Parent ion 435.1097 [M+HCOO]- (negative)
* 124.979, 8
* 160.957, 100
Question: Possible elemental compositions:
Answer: C11H21F2N4O7P (-0.2 ppm), C17H24Cl2N2O4 (+0.5 ppm), C13H28ClN2O5PS (-7.7 ppm), C16H23FN2O4S2 (+8.1 ppm), C11H16ClFN10O3 (+9.1 ppm); 165 CHNOPSFCl formulas within 10 ppm
Question: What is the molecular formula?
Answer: C17H24Cl2N2O4
Question: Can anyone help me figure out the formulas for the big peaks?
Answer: 160.957 C6H3Cl2O-; 124.979 C6H2ClO-
Question: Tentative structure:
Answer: CC(C)OC1CC(NC(=O)NCC(O)COc2cccc(Cl)c2Cl)C1
Question: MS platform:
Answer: Bruker timsTOF Pro 2
Question: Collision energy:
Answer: 60 eV
Question: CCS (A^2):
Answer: 206.3
